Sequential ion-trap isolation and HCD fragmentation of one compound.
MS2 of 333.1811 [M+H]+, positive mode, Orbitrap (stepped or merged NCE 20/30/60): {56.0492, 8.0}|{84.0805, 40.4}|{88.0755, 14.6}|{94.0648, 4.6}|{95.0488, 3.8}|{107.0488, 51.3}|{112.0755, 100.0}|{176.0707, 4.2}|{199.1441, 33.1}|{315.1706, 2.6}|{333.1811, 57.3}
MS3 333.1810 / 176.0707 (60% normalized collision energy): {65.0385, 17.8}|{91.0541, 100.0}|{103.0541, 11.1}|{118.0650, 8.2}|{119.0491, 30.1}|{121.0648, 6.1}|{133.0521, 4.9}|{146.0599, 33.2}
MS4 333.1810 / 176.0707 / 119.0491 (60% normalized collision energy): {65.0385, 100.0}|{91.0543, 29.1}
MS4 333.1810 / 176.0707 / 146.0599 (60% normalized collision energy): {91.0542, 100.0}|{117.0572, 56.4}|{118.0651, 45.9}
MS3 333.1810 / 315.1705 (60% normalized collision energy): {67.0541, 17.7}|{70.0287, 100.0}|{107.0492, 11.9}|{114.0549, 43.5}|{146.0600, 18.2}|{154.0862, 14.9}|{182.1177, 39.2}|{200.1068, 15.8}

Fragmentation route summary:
C18H25N2O4+, minus C8H15NO2 gives C10H10NO2+, minus C2H3NO gives C8H7O+
C18H25N2O4+, minus C8H15NO2 gives C10H10NO2+, minus CH2O gives C9H8NO+
C18H25N2O4+, minus H2O gives C18H23N2O3+
Molecular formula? C18H24N2O4
Structure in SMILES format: O=C(Cc1cccc(O)c1)N1CCC(C(=O)N2CCOCC2)CC1
